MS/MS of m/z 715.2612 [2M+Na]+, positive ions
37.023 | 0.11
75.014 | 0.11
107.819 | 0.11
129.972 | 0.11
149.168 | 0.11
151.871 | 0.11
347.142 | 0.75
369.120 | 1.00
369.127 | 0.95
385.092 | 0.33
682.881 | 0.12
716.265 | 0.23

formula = C18H22N2O3S
groups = sulfone; urea; benzene ring; pyrrolidine
smiles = CC(NC(=O)N1CCC(S(C)(=O)=O)C1)c1ccc2ccccc2c1
instrument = Bruker timsTOF Pro 2
collision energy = 20 eV
ccs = 295.1
